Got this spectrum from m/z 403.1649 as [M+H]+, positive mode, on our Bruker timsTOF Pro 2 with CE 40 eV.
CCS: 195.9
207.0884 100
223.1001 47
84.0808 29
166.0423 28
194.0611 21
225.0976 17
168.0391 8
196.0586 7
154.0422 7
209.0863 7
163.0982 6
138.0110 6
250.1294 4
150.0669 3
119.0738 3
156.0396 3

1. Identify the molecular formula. C19H23ClN6O2
2. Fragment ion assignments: 250.1294 C11H16N5O2+, 223.1001 C12H16ClN2+, 207.0884 C9H11N4O2+, 166.0423 C9H9ClN+, 163.0982 C8H11N4+, 154.0422 C8H9ClN+, 138.0110 C7H5ClN+, 84.0808 C5H10N+
3. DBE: 11
4. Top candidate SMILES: Cn1c(=O)c2c(ncn2CCN2CCN(c3ccccc3Cl)CC2)n(C)c1=O
